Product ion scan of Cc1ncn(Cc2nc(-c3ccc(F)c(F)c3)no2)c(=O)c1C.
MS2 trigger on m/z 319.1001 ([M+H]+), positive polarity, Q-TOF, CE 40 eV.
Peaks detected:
70.066[0.130] | 98.060[0.941] | 107.061[0.101] | 109.076[0.315] | 110.060[0.161] | 111.068[0.207] | 113.020[0.105] | 137.071[0.257] | 140.031[0.124] | 141.019[0.110] | 167.042[1.000] | 194.053[0.099]
